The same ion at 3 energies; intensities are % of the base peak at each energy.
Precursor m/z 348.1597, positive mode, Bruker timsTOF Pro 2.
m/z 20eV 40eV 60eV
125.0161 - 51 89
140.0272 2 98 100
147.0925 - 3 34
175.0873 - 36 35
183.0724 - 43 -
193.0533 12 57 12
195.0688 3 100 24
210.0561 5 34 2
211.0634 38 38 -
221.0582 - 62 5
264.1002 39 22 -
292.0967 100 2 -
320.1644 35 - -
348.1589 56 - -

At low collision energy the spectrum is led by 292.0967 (C13H15ClN5O+); at high energy, 140.0272 (C7H7ClN+) takes over.
Question: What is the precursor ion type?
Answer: [M+H]+
Question: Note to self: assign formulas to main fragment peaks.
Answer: 320.1644 C16H23ClN5+, 292.0967 C13H15ClN5O+, 264.1002 C12H15ClN5+, 221.0582 C10H10ClN4+, 211.0634 C10H12ClN2O+, 195.0688 C10H12ClN2+, 193.0533 C10H10ClN2+, 175.0873 C10H11N2O+
Question: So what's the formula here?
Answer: C17H22ClN5O
Question: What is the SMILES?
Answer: N1(Cc2cn(C(C)(C)C)nn2)CCNC(=O)C1c1ccccc1Cl
